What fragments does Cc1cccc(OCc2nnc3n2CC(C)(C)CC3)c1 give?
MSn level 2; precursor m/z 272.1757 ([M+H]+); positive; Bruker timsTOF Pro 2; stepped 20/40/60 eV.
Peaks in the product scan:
96.058 3
97.064 10
110.072 3
122.072 2
136.088 4
150.104 86
164.119 11
165.127 68
272.176 100
